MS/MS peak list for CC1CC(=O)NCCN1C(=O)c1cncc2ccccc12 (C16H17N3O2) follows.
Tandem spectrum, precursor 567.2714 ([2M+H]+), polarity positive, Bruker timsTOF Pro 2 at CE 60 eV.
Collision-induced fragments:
128.0500 168 C9H6N+
156.0446 999 C10H6NO+
174.0542 154
199.0850 175 C12H11N2O+
214.0965 74 C12H12N3O+
216.1141 90 C12H14N3O+
284.1380 164 C16H18N3O2+
CCS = 221.5
